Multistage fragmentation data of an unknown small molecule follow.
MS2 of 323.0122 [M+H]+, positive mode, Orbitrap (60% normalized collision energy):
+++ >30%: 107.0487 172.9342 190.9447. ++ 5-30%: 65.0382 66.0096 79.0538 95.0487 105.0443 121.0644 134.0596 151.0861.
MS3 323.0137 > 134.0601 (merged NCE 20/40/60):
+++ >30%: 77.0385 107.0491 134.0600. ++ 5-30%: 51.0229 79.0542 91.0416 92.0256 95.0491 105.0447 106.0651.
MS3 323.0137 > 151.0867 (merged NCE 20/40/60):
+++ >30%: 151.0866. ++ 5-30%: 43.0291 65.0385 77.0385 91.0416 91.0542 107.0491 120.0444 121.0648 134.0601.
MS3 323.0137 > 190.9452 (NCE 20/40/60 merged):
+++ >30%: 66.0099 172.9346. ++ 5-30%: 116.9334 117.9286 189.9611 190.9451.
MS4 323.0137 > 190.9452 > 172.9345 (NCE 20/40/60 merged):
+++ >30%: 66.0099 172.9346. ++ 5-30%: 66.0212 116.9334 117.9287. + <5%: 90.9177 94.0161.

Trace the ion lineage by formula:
C12H12BrN4O2+ -(C4H4BrN3O)-> C8H8NO+
C12H12BrN4O2+ -(C4HBrN2O)-> C8H11N2O+
Neutral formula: C12H11BrN4O2
Can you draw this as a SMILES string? COc1ccccc1C=NNC(=O)c1[nH]ncc1Br
